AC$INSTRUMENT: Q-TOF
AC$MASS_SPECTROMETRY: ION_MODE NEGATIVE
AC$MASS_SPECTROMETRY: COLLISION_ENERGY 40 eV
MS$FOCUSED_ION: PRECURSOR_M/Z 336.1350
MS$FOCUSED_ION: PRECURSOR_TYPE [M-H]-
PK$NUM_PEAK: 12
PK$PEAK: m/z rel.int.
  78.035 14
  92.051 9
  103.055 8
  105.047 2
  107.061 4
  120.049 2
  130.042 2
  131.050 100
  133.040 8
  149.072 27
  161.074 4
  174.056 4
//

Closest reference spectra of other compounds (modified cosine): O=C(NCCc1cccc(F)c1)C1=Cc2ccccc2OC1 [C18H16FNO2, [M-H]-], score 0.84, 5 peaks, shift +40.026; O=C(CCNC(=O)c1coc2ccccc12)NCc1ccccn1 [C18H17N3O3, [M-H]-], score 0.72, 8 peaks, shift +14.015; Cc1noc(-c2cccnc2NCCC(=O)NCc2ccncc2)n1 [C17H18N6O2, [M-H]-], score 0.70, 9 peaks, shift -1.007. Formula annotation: C19H19N3O3. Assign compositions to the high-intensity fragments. 174.056 C10H8NO2-; 161.074 C9H9N2O-; 149.072 C8H9N2O-; 133.040 C7H5N2O-; 131.050 C9H7O-; 103.055 C8H7-; 92.051 C6H6N-; 78.035 C5H4N-. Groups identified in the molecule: amide; benzene ring; pyridine. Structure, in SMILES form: O=C(CCNC(=O)C1=Cc2ccccc2OC1)NCc1ccncc1.
